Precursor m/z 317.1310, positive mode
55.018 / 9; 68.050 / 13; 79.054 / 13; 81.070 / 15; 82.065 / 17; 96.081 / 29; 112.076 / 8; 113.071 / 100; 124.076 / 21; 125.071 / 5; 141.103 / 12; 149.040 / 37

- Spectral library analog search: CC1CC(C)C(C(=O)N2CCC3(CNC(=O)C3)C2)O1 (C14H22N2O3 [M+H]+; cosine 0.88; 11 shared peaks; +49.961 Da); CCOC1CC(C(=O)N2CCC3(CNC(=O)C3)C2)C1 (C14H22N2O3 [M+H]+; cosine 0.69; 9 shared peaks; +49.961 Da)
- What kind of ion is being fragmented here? [M+H]+
- Deduce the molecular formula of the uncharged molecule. C17H17FN2O3
- Annotated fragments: 149.040 C9H6FO+, 124.076 C7H10NO+, 113.071 C5H9N2O+, 96.081 C6H10N+, 82.065 C5H8N+
- DBE: 10
- Suggested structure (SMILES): O=C1CC2(CCN(C(=O)Cc3coc4cc(F)ccc34)C2)CN1
- Which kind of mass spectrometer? Orbitrap ID-X
- Energy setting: NCE 60%
